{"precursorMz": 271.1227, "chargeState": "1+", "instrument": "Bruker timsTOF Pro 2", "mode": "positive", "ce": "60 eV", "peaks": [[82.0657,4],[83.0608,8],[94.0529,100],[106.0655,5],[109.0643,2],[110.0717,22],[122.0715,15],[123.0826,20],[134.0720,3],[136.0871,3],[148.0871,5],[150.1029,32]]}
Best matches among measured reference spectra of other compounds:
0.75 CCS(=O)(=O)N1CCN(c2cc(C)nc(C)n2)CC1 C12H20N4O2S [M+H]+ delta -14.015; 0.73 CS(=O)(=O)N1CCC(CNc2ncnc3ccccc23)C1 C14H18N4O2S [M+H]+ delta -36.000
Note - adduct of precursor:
[M+H]+
Elemental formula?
C11H18N4O2S
What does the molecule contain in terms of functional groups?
sulfonamide; pyrrolidine; pyrimidine
Write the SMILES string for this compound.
C1CC(CNc2cc(C)ncn2)CN1S(C)(=O)=O
